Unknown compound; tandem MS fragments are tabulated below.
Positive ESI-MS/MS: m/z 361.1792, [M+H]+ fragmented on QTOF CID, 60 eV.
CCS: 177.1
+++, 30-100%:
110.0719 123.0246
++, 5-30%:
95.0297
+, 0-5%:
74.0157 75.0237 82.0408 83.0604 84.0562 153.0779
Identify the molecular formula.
C17H21FN6O2
Structure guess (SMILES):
CC(NC(=O)N1CCN(C(=O)c2ccc(F)cc2)CC1)c1ncnn1C
